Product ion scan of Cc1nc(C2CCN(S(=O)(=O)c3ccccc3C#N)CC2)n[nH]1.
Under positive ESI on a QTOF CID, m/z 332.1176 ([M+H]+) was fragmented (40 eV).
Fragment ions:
MZ = np.array([82.0653, 84.0558, 97.0634, 110.0715, 121.0634, 123.0796, 123.0916, 124.0874, 136.0872, 137.0822, 138.0904, 150.1027, 151.0981, 164.1187, 165.1140, 165.9963, 332.1176])
h = np.array([19, 16, 10, 100, 6, 8, 3, 17, 3, 6, 37, 8, 32, 5, 30, 2, 10])
annotation = ["C5H8N+", "C3H6N3+", "", "C5H8N3+", "", "", "C7H11N2+", "C6H10N3+", "C7H10N3+", "C6H9N4+", "", "C8H12N3+", "C7H11N4+", "", "C8H13N4+", "C7H4NO2S+", "C15H18N5O2S+"]
Ion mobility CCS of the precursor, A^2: 171.1
